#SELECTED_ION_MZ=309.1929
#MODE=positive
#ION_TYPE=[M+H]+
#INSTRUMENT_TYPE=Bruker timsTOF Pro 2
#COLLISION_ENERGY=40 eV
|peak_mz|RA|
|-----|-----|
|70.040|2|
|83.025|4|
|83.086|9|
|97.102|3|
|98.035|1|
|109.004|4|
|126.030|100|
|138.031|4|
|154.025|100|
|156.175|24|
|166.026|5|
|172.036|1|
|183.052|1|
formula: C15H24N4O3
groups: amide, aniline nitrogen, pyrimidine
smiles: CC(C)CC1CCCCCN1C(=O)c1[nH]c(=O)[nH]c(=O)c1N
